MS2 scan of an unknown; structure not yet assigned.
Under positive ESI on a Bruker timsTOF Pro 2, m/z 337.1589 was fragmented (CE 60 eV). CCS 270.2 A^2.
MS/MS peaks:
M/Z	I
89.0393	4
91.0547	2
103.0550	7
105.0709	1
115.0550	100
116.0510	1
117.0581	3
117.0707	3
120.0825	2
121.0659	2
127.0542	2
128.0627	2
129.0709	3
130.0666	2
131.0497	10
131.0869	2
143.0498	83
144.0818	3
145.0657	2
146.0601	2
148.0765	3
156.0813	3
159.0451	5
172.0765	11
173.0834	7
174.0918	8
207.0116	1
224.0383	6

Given [M+H]+, one obtains M = 337.1589 - 1.0073 = 336.1516 Da.
Accurate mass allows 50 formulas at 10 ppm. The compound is C17H24N2O3S (+2.6 ppm, 7 rings plus double bonds).
What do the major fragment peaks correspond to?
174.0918 C11H12NO+, loss of C6H13NO2S
173.0834 C11H11NO+, loss of C6H14NO2S
172.0765 C11H10NO+, loss of C6H15NO2S
143.0498 C10H7O+, loss of C7H18N2O2S
115.0550 C9H7+, loss of C8H18N2O3S
Interpreted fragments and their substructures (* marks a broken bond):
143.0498 *C(=O)c1cc(*)c2c(c1)CCC2
115.0550 *c1cc(*)c2c(c1)CCC2
It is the C17H24N2O3S compound drawn as CC1(C)CN(C(=O)c2cc3c(c(S(N)(=O)=O)c2)CCC3)C1(C)C.
